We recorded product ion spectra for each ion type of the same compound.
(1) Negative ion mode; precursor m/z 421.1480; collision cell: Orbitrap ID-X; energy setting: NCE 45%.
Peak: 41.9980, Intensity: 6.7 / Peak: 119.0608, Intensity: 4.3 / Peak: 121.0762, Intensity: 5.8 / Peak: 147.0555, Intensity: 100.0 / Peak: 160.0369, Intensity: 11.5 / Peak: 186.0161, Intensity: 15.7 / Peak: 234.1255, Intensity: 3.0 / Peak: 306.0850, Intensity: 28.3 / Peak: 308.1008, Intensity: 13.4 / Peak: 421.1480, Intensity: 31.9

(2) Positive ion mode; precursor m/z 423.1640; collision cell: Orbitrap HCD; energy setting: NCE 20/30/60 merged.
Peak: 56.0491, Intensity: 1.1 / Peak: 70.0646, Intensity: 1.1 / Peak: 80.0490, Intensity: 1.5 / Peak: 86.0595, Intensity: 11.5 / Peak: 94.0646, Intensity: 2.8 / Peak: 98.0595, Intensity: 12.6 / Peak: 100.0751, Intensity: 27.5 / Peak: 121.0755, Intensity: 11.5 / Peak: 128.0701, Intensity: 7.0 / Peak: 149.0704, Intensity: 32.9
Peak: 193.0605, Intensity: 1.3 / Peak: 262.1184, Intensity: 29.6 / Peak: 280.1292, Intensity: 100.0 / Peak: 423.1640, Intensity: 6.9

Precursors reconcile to 422.1553 from 421.1480 as [M-H]-; 422.1567 from 423.1640 as [M+H]+.
1. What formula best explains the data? C20H21F3N4O3
2. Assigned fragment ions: from the [M-H]- precursor, 160.0369 C7H5F3N-, 147.0555 C8H7N2O-, 121.0762 C7H9N2-, 119.0608 C7H7N2-, 41.9980 CNO-
3. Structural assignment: O=C(Cn1nc(C(=O)N2CCOCC2)cc1C1CC1)Nc1cccc(C(F)(F)F)c1
